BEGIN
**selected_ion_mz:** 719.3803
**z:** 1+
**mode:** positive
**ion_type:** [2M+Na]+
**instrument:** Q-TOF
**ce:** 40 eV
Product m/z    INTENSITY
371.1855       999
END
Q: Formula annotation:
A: C18H25FN4O2
Q: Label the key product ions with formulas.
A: 371.1855 C18H25FN4NaO2+
